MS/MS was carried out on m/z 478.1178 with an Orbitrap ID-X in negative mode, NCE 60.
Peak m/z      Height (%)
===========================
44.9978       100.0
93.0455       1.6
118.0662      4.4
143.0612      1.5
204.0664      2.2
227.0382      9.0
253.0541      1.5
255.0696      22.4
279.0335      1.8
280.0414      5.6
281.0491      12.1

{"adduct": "[M+HCOO]-", "candidate_formulas": "C24H20ClN3O3 (+0.6 ppm), C15H21F5N3O4P (+1.4 ppm), C14H18ClF2N9O3 (+1.6 ppm), C14H26ClF5NO4P (-2.8 ppm); 103 CHNOPSFCl formulas within 5 ppm", "formula": "C24H20ClN3O3", "fragments": "281.0491 C16H10ClN2O-; 255.0696 C15H12ClN2-; 44.9978 CHO2-", "smiles": "O=C(CCc1c(-c2ccc(Cl)cc2)nc2ccccn12)NCc1ccc2c(c1)OCO2", "name": "N-[(2H-1,3-BENZODIOXOL-5-YL)METHYL]-3-[2-(4-CHLOROPHENYL)IMIDAZO[1,2-A]PYRIDIN-3-YL]PROPANAMIDE"}
